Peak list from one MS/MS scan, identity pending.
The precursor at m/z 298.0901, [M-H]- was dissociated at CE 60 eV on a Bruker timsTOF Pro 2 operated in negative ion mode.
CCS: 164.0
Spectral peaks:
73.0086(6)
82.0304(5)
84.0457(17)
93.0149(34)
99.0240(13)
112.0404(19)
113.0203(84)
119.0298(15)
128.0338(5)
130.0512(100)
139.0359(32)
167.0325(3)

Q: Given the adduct [M-H]-, what is the neutral mass? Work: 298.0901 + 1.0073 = 299.0974 Da.
39 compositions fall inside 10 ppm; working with C14H15F2NO4 (+1.5 ppm; RDBE 7).
Peak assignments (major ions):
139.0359 C8H5F2-, loss of C6H9NO4
130.0512 C5H8NO3-, loss of C9H6F2O
119.0298 C8H4F-, loss of C6H10FNO4
113.0203 C6H3F2-, loss of C8H11NO4
112.0404 C5H6NO2-, loss of C9H8F2O2
93.0149 C6H2F-, loss of C8H12FNO4
84.0457 C4H6NO-, loss of C10H8F2O3
Which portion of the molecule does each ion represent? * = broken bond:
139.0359 *CCc1ccc(F)c(F)c1
130.0512 *N1CC(O)CC1C(=O)O
113.0203 *c1ccc(F)c(F)c1
84.0457 *C1CC(O)CN1*
Spectrum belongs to 1-[3-(3,4-difluorophenyl)propanoyl]-4-hydroxypyrrolidine-2-carboxylic acid (C14H15F2NO4); structure given as O=C(O)C1CC(O)CN1C(=O)CCc1ccc(F)c(F)c1.
